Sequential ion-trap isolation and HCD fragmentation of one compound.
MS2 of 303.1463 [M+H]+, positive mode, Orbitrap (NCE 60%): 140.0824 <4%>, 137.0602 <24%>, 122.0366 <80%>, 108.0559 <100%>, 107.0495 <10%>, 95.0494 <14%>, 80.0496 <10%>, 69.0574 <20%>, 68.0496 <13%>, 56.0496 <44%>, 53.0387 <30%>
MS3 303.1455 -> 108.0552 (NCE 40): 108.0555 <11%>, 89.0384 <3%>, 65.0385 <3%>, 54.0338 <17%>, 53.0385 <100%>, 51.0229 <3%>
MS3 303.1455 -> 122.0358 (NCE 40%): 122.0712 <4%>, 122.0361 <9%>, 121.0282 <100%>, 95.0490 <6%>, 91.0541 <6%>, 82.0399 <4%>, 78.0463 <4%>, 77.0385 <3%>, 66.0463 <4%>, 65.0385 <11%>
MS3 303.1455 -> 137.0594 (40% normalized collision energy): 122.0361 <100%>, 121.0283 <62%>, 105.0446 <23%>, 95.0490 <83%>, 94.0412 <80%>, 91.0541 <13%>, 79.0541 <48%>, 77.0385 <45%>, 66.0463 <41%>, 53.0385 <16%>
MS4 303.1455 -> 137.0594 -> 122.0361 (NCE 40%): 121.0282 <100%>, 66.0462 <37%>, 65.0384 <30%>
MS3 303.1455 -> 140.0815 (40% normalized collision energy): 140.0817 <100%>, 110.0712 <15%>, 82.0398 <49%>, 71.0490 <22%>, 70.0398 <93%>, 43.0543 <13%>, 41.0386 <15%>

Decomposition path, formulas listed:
C15H19N4O3+ -(C10H13NO3)-> C5H6N3+
C15H19N4O3+ -(C7H10N4O)-> C8H9O2+ -(CH3)-> C7H6O2+
- So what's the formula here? C15H18N4O3
- Top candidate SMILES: n1(CC2CN(C(=O)COc3ccccc3OC)C2)ccnn1
